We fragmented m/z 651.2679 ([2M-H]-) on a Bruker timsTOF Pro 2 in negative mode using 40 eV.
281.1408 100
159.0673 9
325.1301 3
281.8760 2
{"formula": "C17H18N4O3", "smiles": "C1C2(CCC2)CC1(C(=O)O)C(=O)Nc1cccc(-c2nnc[nH]2)c1"}
